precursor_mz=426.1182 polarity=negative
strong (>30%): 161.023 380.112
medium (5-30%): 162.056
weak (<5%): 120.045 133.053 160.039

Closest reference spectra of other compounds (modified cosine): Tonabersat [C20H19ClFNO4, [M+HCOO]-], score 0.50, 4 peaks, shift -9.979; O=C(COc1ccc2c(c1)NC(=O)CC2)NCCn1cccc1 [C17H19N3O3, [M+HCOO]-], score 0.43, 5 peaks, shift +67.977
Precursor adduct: [M+HCOO]-
Elemental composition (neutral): C19H18F3NO4
The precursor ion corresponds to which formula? C20H19F3NO6-
What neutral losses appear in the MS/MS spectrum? CH2O2 (formic acid from the adduct) to 380.112
Top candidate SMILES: O=C1CCc2ccc(OCC(O)COc3ccccc3C(F)(F)F)cc2N1
Which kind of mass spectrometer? Bruker timsTOF Pro 2
Energy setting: 20/40/60 eV combined
Collision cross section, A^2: 193.4
